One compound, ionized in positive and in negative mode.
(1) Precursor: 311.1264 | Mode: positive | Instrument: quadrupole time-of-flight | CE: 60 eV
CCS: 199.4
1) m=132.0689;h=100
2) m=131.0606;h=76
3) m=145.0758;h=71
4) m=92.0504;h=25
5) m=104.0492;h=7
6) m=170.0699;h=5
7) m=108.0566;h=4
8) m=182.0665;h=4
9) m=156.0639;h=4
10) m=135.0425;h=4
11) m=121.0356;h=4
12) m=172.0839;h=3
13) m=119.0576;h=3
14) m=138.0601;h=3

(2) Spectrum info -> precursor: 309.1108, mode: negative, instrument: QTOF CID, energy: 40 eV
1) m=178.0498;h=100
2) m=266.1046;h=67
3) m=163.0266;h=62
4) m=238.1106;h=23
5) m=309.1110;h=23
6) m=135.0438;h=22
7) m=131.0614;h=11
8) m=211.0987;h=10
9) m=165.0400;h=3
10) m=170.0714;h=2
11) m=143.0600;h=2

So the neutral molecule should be 310.1191 from 311.1264 as [M+H]+, 310.1181 from 309.1108 as [M-H]-.
{"formula": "C15H14N6O2", "fragments": "from the [M-H]- precursor, 178.0498 C7H6N4O2-; 163.0266 C6H3N4O2-; 131.0614 C8H7N2-", "smiles": "c12[nH]c(CCc3nc4ccccc4[nH]3)nc1n(C)c(=O)[nH]c2=O", "name": "8-[2-(1H-1,3-benzodiazol-2-yl)ethyl]-3-methyl-2,3,6,7-tetrahydro-1H-purine-2,6-dione"}
